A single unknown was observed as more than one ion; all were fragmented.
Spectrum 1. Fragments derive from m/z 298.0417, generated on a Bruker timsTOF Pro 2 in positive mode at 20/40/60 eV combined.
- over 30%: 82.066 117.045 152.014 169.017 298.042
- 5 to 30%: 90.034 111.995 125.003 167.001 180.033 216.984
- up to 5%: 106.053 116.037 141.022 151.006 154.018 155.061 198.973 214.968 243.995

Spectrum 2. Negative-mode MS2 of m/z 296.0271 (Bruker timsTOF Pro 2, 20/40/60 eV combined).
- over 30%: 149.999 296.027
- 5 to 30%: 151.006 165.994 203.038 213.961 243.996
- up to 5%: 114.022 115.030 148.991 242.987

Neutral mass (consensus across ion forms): 297.0344 from 298.0417 as [M+H]+; 297.0344 from 296.0271 as [M-H]-
Neutral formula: C12H12ClN3O2S. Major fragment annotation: from the [M+H]+ precursor, 243.995 C8H7ClN3O2S+, 216.984 C7H6ClN2O2S+, 214.968 C7H4ClN2O2S+, 117.045 C7H5N2+, 82.066 C5H8N+. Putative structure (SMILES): CC#CCN(C)S(=O)(=O)c1c[nH]c2ncc(Cl)cc12. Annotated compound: N-(but-2-yn-1-yl)-5-chloro-N-methyl-1H-pyrrolo[2,3-b]pyridine-3-sulfonamide.
